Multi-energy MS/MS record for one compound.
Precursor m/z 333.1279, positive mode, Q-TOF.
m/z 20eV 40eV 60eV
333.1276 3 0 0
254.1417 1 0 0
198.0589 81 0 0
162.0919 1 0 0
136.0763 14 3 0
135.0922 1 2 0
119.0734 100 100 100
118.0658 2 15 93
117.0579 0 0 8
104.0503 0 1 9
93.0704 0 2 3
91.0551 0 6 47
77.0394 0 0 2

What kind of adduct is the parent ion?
[M+H]+
Peak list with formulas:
198.0589 C9H12NO2S+; 136.0763 C8H10NO+; 119.0734 C8H9N+; 118.0658 C8H8N+; 91.0551 C7H7+
Suggest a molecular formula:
C17H20N2O3S
Enter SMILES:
Cc1cccc(C(=O)NC(C)c2ccccc2NS(C)(=O)=O)c1
